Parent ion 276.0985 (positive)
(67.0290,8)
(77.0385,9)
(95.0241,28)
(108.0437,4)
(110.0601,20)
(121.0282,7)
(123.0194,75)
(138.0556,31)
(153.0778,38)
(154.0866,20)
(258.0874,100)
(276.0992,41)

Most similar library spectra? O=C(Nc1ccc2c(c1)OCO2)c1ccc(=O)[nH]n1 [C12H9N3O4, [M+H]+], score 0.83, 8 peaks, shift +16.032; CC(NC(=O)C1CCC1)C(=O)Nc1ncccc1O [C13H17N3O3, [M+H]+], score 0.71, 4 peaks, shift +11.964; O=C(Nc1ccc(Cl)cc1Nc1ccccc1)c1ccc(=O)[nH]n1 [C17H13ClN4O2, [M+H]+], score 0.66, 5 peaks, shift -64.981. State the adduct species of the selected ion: [M+H]+. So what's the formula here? C13H13N3O4. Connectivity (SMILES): COc1ccc(NC(=O)c2ccc(=O)[nH]n2)cc1OC. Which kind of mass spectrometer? Bruker timsTOF Pro 2. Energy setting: 20/40/60 eV combined. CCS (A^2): 164.2.
